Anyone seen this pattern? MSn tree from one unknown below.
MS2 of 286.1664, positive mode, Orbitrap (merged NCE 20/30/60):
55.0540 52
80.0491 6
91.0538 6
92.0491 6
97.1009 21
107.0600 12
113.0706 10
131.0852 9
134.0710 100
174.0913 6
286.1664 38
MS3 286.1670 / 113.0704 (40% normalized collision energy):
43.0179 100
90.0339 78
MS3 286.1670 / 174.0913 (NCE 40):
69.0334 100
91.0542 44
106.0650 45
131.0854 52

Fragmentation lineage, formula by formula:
C15H20N5O+, minus C4H8N4 gives C11H12NO+
Question: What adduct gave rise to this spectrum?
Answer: [M+H]+
Question: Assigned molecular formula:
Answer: C15H19N5O
Question: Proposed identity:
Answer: 2-CYCLOHEXYL-N-[3-(1H-1,2,3,4-TETRAAZOL-1-YL)PHENYL]ACETAMIDE
Question: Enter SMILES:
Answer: O=C(CC1CCCCC1)Nc1cccc(-n2cnnn2)c1
